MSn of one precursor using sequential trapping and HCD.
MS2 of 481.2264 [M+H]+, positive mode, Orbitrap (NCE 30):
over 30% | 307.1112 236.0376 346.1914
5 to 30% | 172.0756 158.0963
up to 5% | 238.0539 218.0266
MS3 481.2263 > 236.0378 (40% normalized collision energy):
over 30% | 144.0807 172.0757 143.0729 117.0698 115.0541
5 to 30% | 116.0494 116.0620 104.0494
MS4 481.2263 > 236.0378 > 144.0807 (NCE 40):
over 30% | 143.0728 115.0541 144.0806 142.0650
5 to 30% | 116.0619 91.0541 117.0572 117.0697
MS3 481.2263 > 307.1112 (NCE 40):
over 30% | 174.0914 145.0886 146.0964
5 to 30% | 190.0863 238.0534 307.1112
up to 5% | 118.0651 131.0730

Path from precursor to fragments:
C26H33N4O3S+ -(C15H23N3)-> C11H10NO3S+ -(CO3S)-> C10H10N+
C26H33N4O3S+ -(C11H14N2)-> C15H19N2O3S+
Question: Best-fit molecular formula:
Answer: C26H32N4O3S
Question: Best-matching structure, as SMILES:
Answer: Cc1ccc2[nH]cc(CCNC(=O)c3ccc(N4CCCC4)c(S(=O)(=O)N4CCCC4)c3)c2c1
Question: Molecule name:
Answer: N-[2-(5-METHYL-1H-INDOL-3-YL)ETHYL]-4-(PYRROLIDIN-1-YL)-3-(PYRROLIDINE-1-SULFONYL)BENZAMIDE
